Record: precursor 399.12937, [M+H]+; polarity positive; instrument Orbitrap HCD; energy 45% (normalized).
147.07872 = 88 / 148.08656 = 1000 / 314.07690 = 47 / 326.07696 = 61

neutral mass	398.1224
formula	C17H20F2N4O3S
fragments	326.07696 C14H14F2N3O2S+, 314.07690 C13H14F2N3O2S+, 148.08656 C8H10N3+, 147.07872 C8H9N3+
name	N-{[5-(2,4-DIFLUOROBENZENESULFONYL)-3-METHYL-3H,4H,5H,6H,7H-IMIDAZO[4,5-C]PYRIDIN-2-YL]METHYL}PROPANAMIDE
smiles	CCC(=O)NCc1nc2c(n1C)CN(S(=O)(=O)c1ccc(F)cc1F)CC2
